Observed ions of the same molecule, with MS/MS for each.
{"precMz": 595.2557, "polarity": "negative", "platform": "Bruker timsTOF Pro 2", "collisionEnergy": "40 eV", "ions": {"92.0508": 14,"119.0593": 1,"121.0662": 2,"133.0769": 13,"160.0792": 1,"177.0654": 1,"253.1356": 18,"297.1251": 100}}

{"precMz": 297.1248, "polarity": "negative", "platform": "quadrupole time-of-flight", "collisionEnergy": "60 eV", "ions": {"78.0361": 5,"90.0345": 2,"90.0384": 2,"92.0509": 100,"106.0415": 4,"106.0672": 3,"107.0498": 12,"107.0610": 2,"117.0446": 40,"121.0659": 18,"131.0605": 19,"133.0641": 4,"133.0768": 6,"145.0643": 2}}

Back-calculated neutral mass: 298.1315 from 595.2557 as [2M-H]-, 298.1321 from 297.1248 as [M-H]-.
Provide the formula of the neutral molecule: C17H18N2O3
Annotated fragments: from the [2M-H]- precursor, 297.1251 C17H17N2O3-, 253.1356 C16H17N2O-, 133.0769 C8H9N2-, 92.0508 C6H6N-
Structure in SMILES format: c1ccnc(CN2CCOc3ccc(C)cc3C2)c1C(=O)O
